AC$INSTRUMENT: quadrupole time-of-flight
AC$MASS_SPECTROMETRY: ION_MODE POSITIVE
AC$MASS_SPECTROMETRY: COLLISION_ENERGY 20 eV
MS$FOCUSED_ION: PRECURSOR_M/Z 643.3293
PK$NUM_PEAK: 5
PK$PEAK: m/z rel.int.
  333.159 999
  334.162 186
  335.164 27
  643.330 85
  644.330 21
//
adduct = [2M+Na]+
formula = C16H23FN2O3
fragments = 333.159 C16H23FN2NaO3+
